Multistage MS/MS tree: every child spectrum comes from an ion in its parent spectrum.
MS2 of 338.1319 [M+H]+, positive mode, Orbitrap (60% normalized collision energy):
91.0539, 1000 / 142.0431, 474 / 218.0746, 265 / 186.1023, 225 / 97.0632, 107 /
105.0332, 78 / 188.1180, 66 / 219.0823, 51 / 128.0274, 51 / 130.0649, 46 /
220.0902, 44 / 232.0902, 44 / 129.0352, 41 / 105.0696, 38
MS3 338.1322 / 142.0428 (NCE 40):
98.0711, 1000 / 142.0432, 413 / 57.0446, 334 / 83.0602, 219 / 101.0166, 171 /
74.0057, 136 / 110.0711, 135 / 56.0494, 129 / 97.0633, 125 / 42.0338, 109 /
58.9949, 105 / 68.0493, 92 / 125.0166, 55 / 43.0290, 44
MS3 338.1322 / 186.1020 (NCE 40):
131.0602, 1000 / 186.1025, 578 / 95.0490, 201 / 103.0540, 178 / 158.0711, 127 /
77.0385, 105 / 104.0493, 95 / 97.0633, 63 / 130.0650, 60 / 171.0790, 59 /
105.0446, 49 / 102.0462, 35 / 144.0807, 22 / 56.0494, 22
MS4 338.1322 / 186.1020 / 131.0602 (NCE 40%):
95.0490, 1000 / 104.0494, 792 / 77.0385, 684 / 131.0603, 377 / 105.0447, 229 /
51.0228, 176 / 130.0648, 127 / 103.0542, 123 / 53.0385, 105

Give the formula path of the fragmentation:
C19H20N3OS+, minus C14H12O gives C5H8N3S+
C19H20N3OS+, minus C8H8OS gives C11H12N3+, minus C3H5N gives C8H7N2+
{"formula": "C19H19N3OS", "smiles": "Cn1c(CCc2ccccc2)nnc1SCC(=O)c1ccccc1"}
